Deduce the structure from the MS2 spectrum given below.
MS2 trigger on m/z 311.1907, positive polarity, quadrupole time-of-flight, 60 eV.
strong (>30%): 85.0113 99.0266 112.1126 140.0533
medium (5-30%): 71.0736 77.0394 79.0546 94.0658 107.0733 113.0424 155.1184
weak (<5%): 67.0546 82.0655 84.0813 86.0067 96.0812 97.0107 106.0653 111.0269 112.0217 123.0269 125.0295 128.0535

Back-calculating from [M+H]+, 311.1907 - 1.0073 yields a neutral mass of 310.1834 Da.
Formula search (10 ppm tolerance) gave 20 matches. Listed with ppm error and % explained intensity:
C15H26N4OS +2.2 ppm, 94%
C13H31N2O2PS -3.1 ppm, 61%
C8H23FN10S +7.2 ppm, 86%
The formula C15H26N4OS best accounts for the observed fragments, at +2.2 ppm and RDBE 5.
Main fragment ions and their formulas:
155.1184 C8H15N2O+, loss of C7H12N2S
140.0533 C7H10NS+, loss of C8H17N3O
125.0295 C6H7NS+, loss of C9H20N3O
112.1126 C7H14N+, loss of C8H13N3OS
94.0658 C6H8N+, loss of C9H19N3OS
79.0546 C6H7+, loss of C9H20N4OS
77.0394 C6H5+, loss of C9H22N4OS
71.0736 C4H9N+, loss of C11H18N3OS
67.0546 C5H7+, loss of C10H20N4OS
Substructures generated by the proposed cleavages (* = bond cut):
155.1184 *C(=O)NC1CCC(N(C)C)C1
140.0533 *Cc1nc(C(C)C)cs1
125.0295 *c1nc(C(C)C)cs1
112.1126 *C1CCC(N(C)C)C1
Candidate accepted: CC(C)c1csc(CNC(=O)NC2CCC(N(C)C)C2)n1, C15H26N4OS.
